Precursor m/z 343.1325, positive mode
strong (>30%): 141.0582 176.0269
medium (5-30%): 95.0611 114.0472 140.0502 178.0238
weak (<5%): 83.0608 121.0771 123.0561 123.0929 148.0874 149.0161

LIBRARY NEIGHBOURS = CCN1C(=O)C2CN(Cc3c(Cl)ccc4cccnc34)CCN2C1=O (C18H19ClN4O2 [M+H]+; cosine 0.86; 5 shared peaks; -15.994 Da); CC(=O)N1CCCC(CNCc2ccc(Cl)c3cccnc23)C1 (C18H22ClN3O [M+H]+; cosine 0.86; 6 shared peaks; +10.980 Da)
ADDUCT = [M+H]+
CANDIDATE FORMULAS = C18H19ClN4O (+1.4 ppm), C16H23O6P (+5.8 ppm), C13H19FN6O2S (-6.4 ppm); 74 CHNOPSFCl formulas within 10 ppm
FORMULA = C18H19ClN4O
FRAGMENTS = 176.0269 C10H7ClN+, 141.0582 C10H7N+, 95.0611 C5H7N2+
RDBE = 11
GROUPS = secondary amine, benzene ring, pyridine, pyrazole, aryl chloride
SMILES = Cn1nccc1C1OCCC1NCc1cc(Cl)cc2cccnc12
INSTRUMENT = Bruker timsTOF Pro 2
COLLISION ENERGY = 60 eV
CCS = 176.0
